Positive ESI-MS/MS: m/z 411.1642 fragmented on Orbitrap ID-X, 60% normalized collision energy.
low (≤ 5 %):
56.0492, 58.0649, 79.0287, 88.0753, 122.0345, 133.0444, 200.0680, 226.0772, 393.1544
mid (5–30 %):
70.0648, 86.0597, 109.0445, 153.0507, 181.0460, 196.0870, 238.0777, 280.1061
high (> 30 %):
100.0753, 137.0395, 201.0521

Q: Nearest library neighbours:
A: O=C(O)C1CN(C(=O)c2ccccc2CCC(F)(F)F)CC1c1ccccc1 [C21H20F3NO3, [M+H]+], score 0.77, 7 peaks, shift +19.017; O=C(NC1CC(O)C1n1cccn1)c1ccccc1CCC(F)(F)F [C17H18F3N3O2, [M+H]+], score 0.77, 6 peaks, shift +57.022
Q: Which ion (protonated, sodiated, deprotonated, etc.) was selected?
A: [M+H]+
Q: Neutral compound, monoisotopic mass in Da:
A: 410.1566
Q: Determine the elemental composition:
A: C19H21F3N4O3
Q: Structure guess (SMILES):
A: O=C(Nc1ccn(CC(=O)N2CCOCC2)n1)c1ccccc1CCC(F)(F)F
